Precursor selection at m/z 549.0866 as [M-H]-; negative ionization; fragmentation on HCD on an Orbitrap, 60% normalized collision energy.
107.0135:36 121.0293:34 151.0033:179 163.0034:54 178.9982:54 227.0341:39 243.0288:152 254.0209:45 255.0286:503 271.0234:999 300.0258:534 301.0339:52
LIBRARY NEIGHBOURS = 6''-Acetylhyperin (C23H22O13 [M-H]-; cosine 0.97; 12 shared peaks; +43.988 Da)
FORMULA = C24H22O15
PRECURSOR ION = C24H21O15-
CLASS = Phenylpropanoids and polyketides > Flavonoids > Flavonoid glycosides
NP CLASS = Shikimates and Phenylpropanoids / Flavonoids
NAME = Quercetin 3-O-malonylglucoside
SMILES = O=C(O)CC(=O)OCC1OC(Oc2c(-c3ccc(O)c(O)c3)oc3cc(O)cc(O)c3c2=O)C(O)C(O)C1O
REPORTED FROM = Morus alba
